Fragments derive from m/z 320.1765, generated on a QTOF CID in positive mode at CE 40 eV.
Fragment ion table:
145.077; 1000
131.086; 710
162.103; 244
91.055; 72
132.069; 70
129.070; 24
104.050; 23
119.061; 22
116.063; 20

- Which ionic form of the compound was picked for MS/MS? [M+H]+
- Which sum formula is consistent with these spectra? C20H21N3O
- Structure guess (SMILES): O=C(NCCc1c[nH]c2ncccc12)C1CCCc2ccccc21
